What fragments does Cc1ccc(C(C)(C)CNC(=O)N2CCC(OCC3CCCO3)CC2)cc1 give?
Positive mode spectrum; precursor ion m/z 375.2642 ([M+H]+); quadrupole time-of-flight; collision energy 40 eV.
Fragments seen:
84.0812 <100.0> "C5H10N+"; 85.0652 <10.6> "C5H9O+"; 105.0703 <13.0> "C8H9+"; 110.0607 <18.0> "C6H8NO+"; 112.0762 <4.5> "C6H10NO+"; 127.0873 <4.8> "C6H11N2O+"; 186.1493 <7.0> "C10H20NO2+"; 190.1236 <6.2> "C12H16NO+"
Collision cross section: 190.7
